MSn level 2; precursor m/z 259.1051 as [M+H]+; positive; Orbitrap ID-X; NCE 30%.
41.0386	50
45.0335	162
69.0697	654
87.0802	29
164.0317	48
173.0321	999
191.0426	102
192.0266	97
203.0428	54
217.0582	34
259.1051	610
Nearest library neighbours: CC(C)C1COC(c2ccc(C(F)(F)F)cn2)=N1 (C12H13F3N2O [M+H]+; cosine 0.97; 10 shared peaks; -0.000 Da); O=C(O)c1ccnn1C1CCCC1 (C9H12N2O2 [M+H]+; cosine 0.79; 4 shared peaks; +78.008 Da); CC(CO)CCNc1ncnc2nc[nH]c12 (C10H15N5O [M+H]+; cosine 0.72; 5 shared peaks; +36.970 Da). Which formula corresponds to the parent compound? C12H13F3N2O. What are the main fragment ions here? 173.0321 C7H4F3N2+, 69.0697 C5H9+, 45.0335 C2H5O+. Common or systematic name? (S)-4-Isopropyl-2-(4-(trifluoromethyl)pyridin-2-yl)-4,5-dihydrooxazole. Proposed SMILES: CC(C)C1COC(c2cc(C(F)(F)F)ccn2)=N1.
